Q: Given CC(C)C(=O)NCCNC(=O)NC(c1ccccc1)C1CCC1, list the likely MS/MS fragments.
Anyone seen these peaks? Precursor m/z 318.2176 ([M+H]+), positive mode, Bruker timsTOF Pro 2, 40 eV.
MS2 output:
mz,intensity,formula
114.0920,100,C6H12NO+
91.0551,76,C7H7+
87.0564,26,C3H7N2O+
145.1022,8,C11H13+
157.0975,4,C7H13N2O2+
131.1181,3,C6H15N2O+
Ion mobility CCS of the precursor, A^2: 267.9
